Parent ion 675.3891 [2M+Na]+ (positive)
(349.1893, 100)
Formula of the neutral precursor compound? C20H26N2O2
Write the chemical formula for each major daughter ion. 349.1893 C20H26N2NaO2+
Instrument: Bruker timsTOF Pro 2
Collision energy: 20/40/60 eV combined
CCS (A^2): 252.8
